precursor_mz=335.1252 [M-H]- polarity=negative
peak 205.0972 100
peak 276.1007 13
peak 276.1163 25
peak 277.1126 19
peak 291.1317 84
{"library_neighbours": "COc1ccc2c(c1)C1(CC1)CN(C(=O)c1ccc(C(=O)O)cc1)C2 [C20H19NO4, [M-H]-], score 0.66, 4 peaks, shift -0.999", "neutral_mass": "336.1321", "formula": "C16H20N2O6", "fragments": "276.1163 C14H16N2O4-", "smiles": "COCC(=O)N1CCc2c(NC(=O)C(C)(OC)C(=O)O)cccc21", "name": "2-methoxy-2-{[1-(2-methoxyacetyl)-2,3-dihydro-1H-indol-4-yl]carbamoyl}-2-methylacetic acid", "instrument": "Bruker timsTOF Pro 2", "collision_energy": "stepped 20/40/60 eV", "ccs": "264.7"}
